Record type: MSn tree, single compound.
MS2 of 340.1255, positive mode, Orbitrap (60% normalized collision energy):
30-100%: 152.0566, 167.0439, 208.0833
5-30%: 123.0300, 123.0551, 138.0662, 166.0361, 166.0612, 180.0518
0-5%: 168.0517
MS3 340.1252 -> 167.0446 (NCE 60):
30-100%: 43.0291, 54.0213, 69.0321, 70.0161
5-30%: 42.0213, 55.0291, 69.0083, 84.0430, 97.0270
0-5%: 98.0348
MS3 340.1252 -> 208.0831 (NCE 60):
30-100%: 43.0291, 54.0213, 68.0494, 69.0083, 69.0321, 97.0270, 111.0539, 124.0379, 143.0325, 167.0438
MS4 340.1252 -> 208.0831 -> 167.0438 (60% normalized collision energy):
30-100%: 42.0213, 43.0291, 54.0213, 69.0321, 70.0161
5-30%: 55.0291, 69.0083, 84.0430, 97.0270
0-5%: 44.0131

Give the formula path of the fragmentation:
C13H18N5O6+ -(C5H8O4)-> C8H10N5O2+ -(C3H5)-> C5H5N5O2+
adduct: [M+H]+
formula: C13H17N5O6
smiles: c1(N)nc(=O)c2c([nH]1)n(C1OC(CO)C(O)C1O)c(=O)n2CC=C
